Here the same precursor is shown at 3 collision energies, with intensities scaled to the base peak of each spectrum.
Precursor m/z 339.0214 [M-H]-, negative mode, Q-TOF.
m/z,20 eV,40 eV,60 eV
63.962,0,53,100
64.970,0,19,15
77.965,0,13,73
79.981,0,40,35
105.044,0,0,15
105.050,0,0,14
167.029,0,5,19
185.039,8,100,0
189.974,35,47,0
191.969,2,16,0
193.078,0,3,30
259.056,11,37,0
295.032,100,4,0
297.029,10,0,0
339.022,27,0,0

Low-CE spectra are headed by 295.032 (C13H12ClN2O2S-); high-CE spectra are headed by 63.962 (O2S-).
Question: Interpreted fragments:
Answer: 295.032 C13H12ClN2O2S-, 259.056 C13H11N2O2S-, 189.974 C6H5ClNO2S-, 185.039 C7H9N2O2S-, 167.029 C7H7N2OS-, 105.044 C6H5N2-, 79.981 H2NO2S-, 77.965 NO2S-
Question: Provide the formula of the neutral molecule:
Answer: C14H13ClN2O4S
Question: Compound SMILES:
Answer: c1cc(C(=O)O)cc(S(=O)(=O)NC(C)c2ccccn2)c1Cl
